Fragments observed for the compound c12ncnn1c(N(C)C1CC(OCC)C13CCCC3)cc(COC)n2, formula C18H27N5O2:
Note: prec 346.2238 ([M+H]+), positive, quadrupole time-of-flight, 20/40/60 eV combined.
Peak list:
HIGH [> 30 %]: 346.2240,194.1041,79.0545. MID [5–30 %]: 107.0862,77.0388,91.0549,162.0779,68.0498.
CCS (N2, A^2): 184.9
